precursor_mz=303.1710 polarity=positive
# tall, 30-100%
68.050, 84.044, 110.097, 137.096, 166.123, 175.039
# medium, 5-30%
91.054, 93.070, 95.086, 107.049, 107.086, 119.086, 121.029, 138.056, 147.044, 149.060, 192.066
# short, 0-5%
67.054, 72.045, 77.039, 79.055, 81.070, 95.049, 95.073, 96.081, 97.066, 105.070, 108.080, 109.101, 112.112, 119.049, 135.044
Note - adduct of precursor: [M+H]+. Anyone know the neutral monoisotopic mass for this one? 302.1630. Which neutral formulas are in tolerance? C17H22N2O3 (+2.3 ppm), C11H24F2N2O5 (-5.3 ppm), C12H20F2N6O (-9.7 ppm); 21 CHNOPSFCl formulas within 10 ppm. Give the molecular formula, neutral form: C17H22N2O3. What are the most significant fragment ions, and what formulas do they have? 192.066 C10H10NO3+; 175.039 C10H7O3+; 166.123 C10H16NO+; 137.096 C9H13O+; 121.029 C7H5O2+; 110.097 C7H12N+; 84.044 C4H6NO+; 68.050 C4H6N+. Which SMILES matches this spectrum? CC1(C)C2CN(C(=O)CCOc3cccc(C(N)=O)c3)CC21. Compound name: 3-(3-{6,6-dimethyl-3-azabicyclo[3.1.0]hexan-3-yl}-3-oxopropoxy)benzamide. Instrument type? Bruker timsTOF Pro 2. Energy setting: 40 eV. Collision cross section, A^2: 165.4.
